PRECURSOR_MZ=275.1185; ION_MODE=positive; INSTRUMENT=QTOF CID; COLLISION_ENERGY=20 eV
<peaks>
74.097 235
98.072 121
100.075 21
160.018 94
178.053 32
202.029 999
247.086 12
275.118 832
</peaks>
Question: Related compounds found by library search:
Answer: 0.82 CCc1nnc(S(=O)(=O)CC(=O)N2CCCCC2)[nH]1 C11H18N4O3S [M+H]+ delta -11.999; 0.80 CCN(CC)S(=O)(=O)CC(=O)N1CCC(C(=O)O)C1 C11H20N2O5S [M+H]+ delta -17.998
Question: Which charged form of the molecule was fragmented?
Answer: [M+H]+
Question: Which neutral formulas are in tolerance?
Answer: C10H15F5N2O (+2.8 ppm), C7H17ClF2N6O (-3.0 ppm), C16H19O2P (-3.8 ppm), C10H18N4O3S (+4.6 ppm), C11H11FN8 (+7.9 ppm); 24 CHNOPSFCl formulas within 10 ppm
Question: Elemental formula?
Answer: C10H18N4O3S
Question: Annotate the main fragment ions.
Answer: 202.029 C6H8N3O3S+, 178.053 C6H12NO3S+, 160.018 C4H6N3O2S+, 98.072 C4H8N3+, 74.097 C4H12N+
Question: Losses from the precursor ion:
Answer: C4H11N (diethylamine) to 202.029
Question: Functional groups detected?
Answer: amide; sulfone
Question: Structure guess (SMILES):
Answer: c1(S(=O)(=O)CC(=O)N(CC)CC)nnc(CC)[nH]1
